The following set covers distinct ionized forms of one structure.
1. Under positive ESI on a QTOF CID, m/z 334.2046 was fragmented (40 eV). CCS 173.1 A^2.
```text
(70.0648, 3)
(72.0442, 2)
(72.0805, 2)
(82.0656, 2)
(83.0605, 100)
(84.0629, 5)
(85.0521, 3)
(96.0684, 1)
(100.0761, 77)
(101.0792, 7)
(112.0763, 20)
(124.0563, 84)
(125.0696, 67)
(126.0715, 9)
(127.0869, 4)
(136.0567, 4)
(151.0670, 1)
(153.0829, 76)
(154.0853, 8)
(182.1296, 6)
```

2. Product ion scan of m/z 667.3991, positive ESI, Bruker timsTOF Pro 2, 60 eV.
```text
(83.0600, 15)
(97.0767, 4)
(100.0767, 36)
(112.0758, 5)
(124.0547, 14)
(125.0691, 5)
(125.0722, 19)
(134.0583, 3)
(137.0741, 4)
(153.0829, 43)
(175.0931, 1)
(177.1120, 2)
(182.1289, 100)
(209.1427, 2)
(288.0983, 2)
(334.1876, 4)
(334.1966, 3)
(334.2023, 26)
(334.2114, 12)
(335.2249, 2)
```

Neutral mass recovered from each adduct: 333.1973 from 334.2046 as [M+H]+; 333.1959 from 667.3991 as [2M+H]+.
Neutral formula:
C17H24FN5O
Which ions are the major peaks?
from the [M+H]+ precursor, 153.0829 C8H10FN2+; 125.0696 C6H9N2O+; 124.0563 C7H7FN+; 100.0761 C5H10NO+; 83.0605 C4H7N2+
Q: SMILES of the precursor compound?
CC(NCC1OCCN(C)C1c1cncn1C)c1cncc(F)c1
